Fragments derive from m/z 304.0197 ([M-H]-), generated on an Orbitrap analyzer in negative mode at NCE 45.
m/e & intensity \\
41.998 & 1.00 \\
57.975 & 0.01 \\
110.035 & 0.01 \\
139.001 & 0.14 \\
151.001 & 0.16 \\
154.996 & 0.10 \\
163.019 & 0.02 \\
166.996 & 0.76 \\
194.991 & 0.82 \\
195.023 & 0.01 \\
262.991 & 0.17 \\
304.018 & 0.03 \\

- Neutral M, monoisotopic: 305.0270
- Which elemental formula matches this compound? C13H8FN3O3S
- Motif-indicating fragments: 41.998 = cyanate
- Write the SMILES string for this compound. c1cc(C(O)=c2sc3nnc(C)c(=O)n3c2=O)ccc1F
